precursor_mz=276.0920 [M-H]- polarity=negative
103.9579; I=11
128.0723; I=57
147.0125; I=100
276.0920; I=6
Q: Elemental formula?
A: C11H19NO5S
Q: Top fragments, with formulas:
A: 147.0125 C5H7O3S-, 128.0723 C6H10NO2-, 103.9579 C2O3S-
Q: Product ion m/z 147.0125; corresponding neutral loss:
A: C6H11NO2
Q: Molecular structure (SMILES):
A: N1(C(=O)CS(=O)(=O)C(C)C)CCCC(C(=O)O)C1
Q: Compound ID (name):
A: 1-[2-(propane-2-sulfonyl)acetyl]piperidine-3-carboxylic acid
Q: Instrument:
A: Bruker timsTOF Pro 2
Q: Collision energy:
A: stepped 20/40/60 eV
Q: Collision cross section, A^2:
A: 161.6
